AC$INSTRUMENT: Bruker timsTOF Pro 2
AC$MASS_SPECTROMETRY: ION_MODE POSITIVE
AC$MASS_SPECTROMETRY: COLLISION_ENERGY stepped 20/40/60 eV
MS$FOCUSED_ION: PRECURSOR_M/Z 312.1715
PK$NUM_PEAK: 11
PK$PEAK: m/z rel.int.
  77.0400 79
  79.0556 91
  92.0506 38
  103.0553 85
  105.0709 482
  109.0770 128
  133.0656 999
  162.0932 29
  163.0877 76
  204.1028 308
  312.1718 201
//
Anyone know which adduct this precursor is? [M+H]+. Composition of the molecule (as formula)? C18H21N3O2. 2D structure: Cc1cc(C)cc(C(=O)NCCC(=O)NCc2cccnc2)c1.
